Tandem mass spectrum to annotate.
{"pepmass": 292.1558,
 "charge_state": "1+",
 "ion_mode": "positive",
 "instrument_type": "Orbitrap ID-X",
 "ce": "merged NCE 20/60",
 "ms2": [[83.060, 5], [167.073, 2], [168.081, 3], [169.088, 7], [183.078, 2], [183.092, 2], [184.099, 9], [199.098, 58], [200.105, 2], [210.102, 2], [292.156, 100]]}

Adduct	[M+H]+
Formula	C17H17N5
Smiles	Cc1cc(N)nc(Nc2ccc(Nc3ccccc3)cc2)n1
